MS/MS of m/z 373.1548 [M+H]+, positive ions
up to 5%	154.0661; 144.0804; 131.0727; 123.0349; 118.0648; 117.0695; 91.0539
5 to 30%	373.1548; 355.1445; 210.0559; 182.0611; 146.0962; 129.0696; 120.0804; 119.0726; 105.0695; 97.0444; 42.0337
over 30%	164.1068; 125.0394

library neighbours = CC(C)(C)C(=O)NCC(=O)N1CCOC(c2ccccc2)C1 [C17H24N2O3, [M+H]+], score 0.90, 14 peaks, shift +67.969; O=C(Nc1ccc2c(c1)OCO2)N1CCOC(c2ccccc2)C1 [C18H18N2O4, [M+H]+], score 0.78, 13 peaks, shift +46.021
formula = C20H21FN2O4
smiles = O=C(COc1ccc(F)cc1)NCC(=O)N1CCOC(c2ccccc2)C1
instrument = Orbitrap ID-X
collision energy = stepped or merged NCE 20/30/60
